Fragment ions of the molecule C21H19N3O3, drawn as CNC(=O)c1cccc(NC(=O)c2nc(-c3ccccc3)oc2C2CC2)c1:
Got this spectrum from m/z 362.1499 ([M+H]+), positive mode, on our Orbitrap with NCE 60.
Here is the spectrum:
**large** 184.076, 104.049, 103.054
**medium** 129.070, 53.039, 156.081, 115.054, 69.033
**small** 81.033, 128.062, 105.033, 116.049
